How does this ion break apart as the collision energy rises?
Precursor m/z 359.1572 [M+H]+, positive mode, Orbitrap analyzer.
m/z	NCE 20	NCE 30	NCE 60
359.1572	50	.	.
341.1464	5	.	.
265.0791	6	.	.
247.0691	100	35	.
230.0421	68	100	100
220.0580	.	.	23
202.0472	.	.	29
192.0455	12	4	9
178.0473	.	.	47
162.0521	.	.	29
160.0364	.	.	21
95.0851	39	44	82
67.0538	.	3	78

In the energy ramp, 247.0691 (C10H10F3N2O2+) starts as the base peak and 230.0421 (C10H7F3NO2+) ends as it.
1. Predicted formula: C17H21F3N2O3
2. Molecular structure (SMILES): CC(=O)Nc1cc(C(=O)NC2CCC(CO)CC2)cc(C(F)(F)F)c1
